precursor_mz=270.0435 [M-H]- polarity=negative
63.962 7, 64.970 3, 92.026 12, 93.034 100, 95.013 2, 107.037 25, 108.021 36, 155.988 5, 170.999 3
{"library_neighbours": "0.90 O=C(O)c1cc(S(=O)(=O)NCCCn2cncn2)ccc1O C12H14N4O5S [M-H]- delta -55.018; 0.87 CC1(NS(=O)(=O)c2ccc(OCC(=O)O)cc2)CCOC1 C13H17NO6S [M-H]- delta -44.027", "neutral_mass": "271.0514", "formula": "C11H13NO5S", "fragments": "170.999 C6H5NO3S-, 155.988 C6H4O3S-, 93.034 C6H5O-, 92.026 C6H4O-, 63.962 O2S-", "smiles": "C=CCNS(=O)(=O)c1ccc(OCC(=O)O)cc1", "instrument": "Orbitrap ID-X", "collision_energy": "NCE 60%"}
